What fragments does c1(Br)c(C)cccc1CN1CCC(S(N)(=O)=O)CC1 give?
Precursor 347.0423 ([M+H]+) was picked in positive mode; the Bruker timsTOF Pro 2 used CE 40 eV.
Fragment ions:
103.0549,7[C8H7+] 104.0627,8[C8H8+] 182.9805,100[C8H8Br+]
Collision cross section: 243.8
